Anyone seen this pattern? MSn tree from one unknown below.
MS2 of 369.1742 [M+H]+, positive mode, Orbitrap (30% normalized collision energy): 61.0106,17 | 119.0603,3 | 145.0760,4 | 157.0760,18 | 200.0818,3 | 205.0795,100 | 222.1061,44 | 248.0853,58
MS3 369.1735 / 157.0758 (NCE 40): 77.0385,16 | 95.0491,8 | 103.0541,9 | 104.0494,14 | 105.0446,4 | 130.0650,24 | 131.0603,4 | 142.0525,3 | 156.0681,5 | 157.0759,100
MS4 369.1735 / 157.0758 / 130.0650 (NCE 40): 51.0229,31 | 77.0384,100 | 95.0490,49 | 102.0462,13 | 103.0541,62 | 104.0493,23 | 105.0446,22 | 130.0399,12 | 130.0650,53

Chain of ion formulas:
C20H25N4OS+, minus C10H16N2OS gives C10H9N2+, minus CHN gives C9H8N+
formula	C20H24N4OS
smiles	CSCCC(NC(=O)NCCc1ccccc1)c1nc2ccccc2[nH]1
